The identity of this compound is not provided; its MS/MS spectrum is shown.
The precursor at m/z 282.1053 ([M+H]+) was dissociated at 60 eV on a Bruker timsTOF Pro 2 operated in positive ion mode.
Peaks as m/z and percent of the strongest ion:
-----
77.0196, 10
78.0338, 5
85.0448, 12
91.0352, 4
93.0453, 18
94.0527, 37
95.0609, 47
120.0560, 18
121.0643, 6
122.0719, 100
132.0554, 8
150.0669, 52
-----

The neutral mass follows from [M+H]+ as 282.1053 - 1.0073 = 281.0980 Da.
Note: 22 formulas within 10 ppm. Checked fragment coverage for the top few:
C14H17FNO2P -0.2 ppm, 96%
C13H13F2N3O2 +1.6 ppm, 100%
C11H18F2NO3P -4.3 ppm, 100%
C16H12FN3O +5.6 ppm, 96%
Candidate C13H13F2N3O2 preferred (+1.6 ppm, RDBE 8); candidates such as C11H18F2NO3P achieve the same coverage only with more heteroatom kinds.
Breaking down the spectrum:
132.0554 C7H6N3+, loss of C6H8F2O2
120.0560 C6H6N3+, loss of C7H8F2O2
95.0609 C5H7N2+, loss of C8H7F2NO2
94.0527 C5H6N2+, loss of C8H8F2NO2
93.0453 C5H5N2+, loss of C8H9F2NO2
85.0448 C5H6F+, loss of C8H8FN3O2
77.0196 C3H3F2+, loss of C10H11N3O2
Which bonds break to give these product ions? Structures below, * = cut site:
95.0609 *Nc1cnccc1*
94.0527 *Nc1cnccc1*
93.0453 *Nc1cnccc1*
77.0196 *CC(F)(F)C*
Assigned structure O=C1CN(C(=O)CC2CC(F)(F)C2)c2ccncc2N1; molecular formula C13H13F2N3O2.
